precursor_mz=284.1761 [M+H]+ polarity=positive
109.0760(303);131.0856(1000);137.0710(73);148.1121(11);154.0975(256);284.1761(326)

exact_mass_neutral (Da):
283.1685
Possible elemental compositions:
C9H23ClFN7 (+0.3 ppm), C17H21N3O (+1.3 ppm), C7H19F2N9O (+2.7 ppm), C15H26NO2P (-4.6 ppm); 6 CHNOPSFCl formulas within 5 ppm
Give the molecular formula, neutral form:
C17H21N3O
Major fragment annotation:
154.0975 C7H12N3O+; 137.0710 C7H9N2O+; 131.0856 C10H11+; 109.0760 C6H9N2+
Suggested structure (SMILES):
Cc1ccc2c(c1)CCC2NC(=O)Cc1c(C)n[nH]c1C
Which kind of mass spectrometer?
Orbitrap ID-X
Which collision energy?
NCE 30
